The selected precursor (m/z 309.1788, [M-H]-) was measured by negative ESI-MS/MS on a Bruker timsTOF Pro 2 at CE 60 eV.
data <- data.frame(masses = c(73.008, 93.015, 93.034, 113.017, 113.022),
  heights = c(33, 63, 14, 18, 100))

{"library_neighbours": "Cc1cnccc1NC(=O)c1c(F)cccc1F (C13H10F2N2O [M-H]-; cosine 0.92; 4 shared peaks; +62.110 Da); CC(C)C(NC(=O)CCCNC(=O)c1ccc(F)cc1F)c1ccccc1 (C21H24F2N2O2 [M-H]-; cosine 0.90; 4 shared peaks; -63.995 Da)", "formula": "C17H24F2N2O", "fragments": "113.022 C6H3F2-, 93.015 C6H2F-, 73.008 C6H-", "groups": "amide, primary amine, benzene ring, aryl fluoride", "smiles": "CC(NC(=O)C(N)CC1CCCCC1)c1ccc(F)c(F)c1"}
